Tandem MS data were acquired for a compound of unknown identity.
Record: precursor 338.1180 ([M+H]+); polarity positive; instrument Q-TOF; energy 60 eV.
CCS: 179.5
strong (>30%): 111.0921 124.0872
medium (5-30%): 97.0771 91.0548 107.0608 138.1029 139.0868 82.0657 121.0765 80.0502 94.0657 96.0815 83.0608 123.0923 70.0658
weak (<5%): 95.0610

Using [M+H]+, the arithmetic 338.1180 - 1.0073 gives 337.1107 Da for M.
69 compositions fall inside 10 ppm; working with C15H19N3O4S (+3.3 ppm; RDBE 8).
Fragment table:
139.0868 C7H11N2O+, loss of C8H9NO3S
138.1029 C7H12N3+, loss of C8H8O4S
124.0872 C6H10N3+, loss of C9H10O4S
111.0921 C6H11N2+, loss of C9H9NO4S
107.0608 C6H7N2+, loss of C9H13NO4S
97.0771 C5H9N2+, loss of C10H11NO4S
91.0548 C7H7+, loss of C8H13N3O4S
Assign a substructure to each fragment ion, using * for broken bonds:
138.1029 *NC(*)c1c(C)nn(C)c1C
111.0921 *c1c(C)nn(C)c1C
107.0608 *c1c(C)nn(C)c1C
91.0548 *c1ccc(C)cc1
Solution: 2-(4-methylbenzenesulfonamido)-2-(1,3,5-trimethyl-1H-pyrazol-4-yl)acetic acid (C15H19N3O4S), SMILES Cc1ccc(S(=O)(=O)NC(C(=O)O)c2c(C)nn(C)c2C)cc1.
